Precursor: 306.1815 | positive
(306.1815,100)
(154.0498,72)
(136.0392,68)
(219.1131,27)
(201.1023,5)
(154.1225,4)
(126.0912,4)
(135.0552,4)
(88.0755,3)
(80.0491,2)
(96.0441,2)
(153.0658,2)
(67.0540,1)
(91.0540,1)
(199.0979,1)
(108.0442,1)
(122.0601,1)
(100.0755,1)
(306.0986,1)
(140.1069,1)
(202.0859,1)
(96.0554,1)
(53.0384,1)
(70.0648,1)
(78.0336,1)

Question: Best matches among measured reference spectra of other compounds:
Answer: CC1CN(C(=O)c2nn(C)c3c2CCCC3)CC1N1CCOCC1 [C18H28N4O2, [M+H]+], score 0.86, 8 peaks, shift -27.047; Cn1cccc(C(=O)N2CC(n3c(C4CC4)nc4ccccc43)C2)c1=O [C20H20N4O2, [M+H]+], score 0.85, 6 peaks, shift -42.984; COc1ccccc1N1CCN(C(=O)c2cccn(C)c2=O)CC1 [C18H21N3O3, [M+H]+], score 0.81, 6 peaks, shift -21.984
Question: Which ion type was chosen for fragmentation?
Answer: [M+H]+
Question: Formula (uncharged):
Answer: C16H23N3O3
Question: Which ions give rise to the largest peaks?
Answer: 219.1131 C12H15N2O2+, 201.1023 C12H13N2O+, 136.0392 C7H6NO2+
Question: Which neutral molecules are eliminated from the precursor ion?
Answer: C4H9NO (morpholine) to 219.1131
Question: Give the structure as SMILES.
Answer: Cn1cccc(C(=O)NCC2(N3CCOCC3)CCC2)c1=O
Question: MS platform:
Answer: Orbitrap ID-X
Question: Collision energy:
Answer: stepped or merged NCE 20/45/60
